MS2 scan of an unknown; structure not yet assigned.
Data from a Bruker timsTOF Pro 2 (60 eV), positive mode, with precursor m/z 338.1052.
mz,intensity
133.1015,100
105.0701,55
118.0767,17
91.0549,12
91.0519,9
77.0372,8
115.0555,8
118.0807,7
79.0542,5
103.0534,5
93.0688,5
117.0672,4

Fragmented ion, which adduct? [M+Na]+
MolecularFormula: C15H17N5OS
Structural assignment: Cc1cc(C)cc(C)c1CSc1nnc(Cn2cncn2)o1
Best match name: 2-[(1H-1,2,4-triazol-1-yl)methyl]-5-{[(2,4,6-trimethylphenyl)methyl]sulfanyl}-1,3,4-oxadiazole
